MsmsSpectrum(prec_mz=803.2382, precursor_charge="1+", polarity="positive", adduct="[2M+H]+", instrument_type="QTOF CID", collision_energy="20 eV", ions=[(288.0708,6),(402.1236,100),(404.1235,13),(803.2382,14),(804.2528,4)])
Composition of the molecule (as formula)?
C18H19N5O4S
